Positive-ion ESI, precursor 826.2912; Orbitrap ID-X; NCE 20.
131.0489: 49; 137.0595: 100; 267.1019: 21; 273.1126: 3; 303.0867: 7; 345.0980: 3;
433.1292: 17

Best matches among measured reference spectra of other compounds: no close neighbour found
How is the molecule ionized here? [M+NH4]+
Anyone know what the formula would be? C41H44O17
Elemental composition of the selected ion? C41H48NO17+
Determine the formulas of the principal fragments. 433.1292 C25H21O7+, 303.0867 C16H15O6+, 273.1126 C16H17O4+, 267.1019 C17H15O3+, 137.0595 C8H9O2+, 131.0489 C9H7O+
What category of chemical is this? Terpene glycosides
SMILES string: C1(CO)OC(OC2OC=C(C(=O)OCCc3ccc(O)c(O)c3)C(CC(=O)OCCc3ccc(O)c(O)c3)C2=CCOC(=O)C=Cc2ccccc2)C(O)C(O)C1O
